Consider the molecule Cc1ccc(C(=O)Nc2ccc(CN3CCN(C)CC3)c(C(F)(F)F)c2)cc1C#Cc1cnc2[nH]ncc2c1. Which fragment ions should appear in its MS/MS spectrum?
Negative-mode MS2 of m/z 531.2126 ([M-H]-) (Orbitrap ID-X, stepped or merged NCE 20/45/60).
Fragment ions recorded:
160.0194 13
180.0256 16
200.0318 24
231.0790 100
232.0872 13
234.0660 5
263.0688 9
298.1162 4
403.1057 3
431.1113 13
432.1192 64
531.2103 75
